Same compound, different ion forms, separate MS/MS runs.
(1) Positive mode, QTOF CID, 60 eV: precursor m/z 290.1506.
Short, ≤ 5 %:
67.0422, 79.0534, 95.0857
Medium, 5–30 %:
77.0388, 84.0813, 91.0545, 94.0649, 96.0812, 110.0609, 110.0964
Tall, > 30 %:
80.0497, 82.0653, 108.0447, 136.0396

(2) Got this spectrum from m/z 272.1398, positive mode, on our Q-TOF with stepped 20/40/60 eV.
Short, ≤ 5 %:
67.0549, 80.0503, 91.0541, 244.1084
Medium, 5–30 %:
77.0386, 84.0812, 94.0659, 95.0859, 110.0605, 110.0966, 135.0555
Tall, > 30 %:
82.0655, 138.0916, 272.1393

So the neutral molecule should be 289.1433 from 290.1506 as [M+H]+; 289.1431 from 272.1398 as [M+H-H2O]+.
Best-fit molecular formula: C15H19N3O3
Give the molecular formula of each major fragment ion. from the [M+H]+ precursor, 136.0396 C7H6NO2+, 108.0447 C6H6NO+, 82.0653 C5H8N+, 80.0497 C5H6N+, 77.0388 C6H5+
Give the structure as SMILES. Cc1ccc(C(=O)NC2CCC(=O)NC23CCC3)c(=O)[nH]1
Record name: 6-methyl-2-oxo-N-{6-oxo-5-azaspiro[3.5]nonan-9-yl}-1,2-dihydropyridine-3-carboxamide
